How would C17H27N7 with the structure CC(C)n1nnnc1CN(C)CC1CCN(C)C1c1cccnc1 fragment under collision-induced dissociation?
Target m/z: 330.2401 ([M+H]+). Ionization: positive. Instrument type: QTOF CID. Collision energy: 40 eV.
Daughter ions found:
173.108 = 100
179.130 = 58
97.076 = 15
94.065 = 15
92.050 = 13
135.092 = 13
132.081 = 11
130.066 = 7
